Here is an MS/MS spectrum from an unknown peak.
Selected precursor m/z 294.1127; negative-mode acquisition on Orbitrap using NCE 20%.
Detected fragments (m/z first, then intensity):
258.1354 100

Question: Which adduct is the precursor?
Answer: [M+Cl]-
Question: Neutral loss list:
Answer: ClH (hydrogen chloride) to 258.1354
Question: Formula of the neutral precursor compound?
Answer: C13H17N5O
Question: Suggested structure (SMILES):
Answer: CC(CN)C(=O)Nc1cccc(Cn2cncn2)c1
